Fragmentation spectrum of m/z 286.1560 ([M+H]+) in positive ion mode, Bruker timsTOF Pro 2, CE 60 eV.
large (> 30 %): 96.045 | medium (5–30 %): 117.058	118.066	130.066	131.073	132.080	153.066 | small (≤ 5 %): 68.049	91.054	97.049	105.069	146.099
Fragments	153.066 C7H9N2O2+, 131.073 C9H9N+, 130.066 C9H8N+, 118.066 C8H8N+, 117.058 C8H7N+, 91.054 C7H7+
Formula	C16H19N3O2
Rdbe	9
Groups	aniline nitrogen; benzene ring; pyrimidine
Smiles	CC1CN(Cc2cn(C)c(=O)n(C)c2=O)c2ccccc21
Name	1,3-dimethyl-5-[(3-methyl-2,3-dihydro-1H-indol-1-yl)methyl]-1,2,3,4-tetrahydropyrimidine-2,4-dione
